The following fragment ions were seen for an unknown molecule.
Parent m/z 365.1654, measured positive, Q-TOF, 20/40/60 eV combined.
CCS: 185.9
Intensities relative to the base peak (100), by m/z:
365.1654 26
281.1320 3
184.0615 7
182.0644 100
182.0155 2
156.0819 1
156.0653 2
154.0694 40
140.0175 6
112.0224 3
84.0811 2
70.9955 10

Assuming [M+H]+, subtracting the adduct gives 365.1654 - 1.0073 = 364.1581 Da for the neutral.
Accurate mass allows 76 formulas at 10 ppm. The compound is C17H24N4O3S (+3.3 ppm, 8 rings plus double bonds).
Identify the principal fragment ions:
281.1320 C14H21N2O2S+, loss of C3H4N2O
182.0644 C9H12NOS+, loss of C8H13N3O2
154.0694 C8H12NS+, loss of C9H13N3O3
140.0175 C6H6NOS+, loss of C11H19N3O2
112.0224 C5H6NS+, loss of C12H19N3O3
Assign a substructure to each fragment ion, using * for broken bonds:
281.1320 *C1CC(OC)CN1C(=O)c1sc(CC(C)C)nc1C
182.0644 *C(=O)c1sc(CC(C)C)nc1C
154.0694 *c1sc(CC(C)C)nc1C
140.0175 *Cc1nc(C)c(C(*)=O)s1
What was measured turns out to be COC1CC(c2nnc(C)o2)N(C(=O)c2sc(CC(C)C)nc2C)C1, i.e. C17H24N4O3S.
